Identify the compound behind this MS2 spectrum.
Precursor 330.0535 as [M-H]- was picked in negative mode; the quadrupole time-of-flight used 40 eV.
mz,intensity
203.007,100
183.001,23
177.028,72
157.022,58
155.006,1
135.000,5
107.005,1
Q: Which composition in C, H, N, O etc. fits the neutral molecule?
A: C13H12F3N3O2S
Q: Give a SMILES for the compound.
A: O=C(NCCc1ccsc1)Nc1cc(C(F)(F)F)c[nH]c1=O
Q: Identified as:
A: 1-[2-oxo-5-(trifluoromethyl)-1,2-dihydropyridin-3-yl]-3-[2-(thiophen-3-yl)ethyl]urea
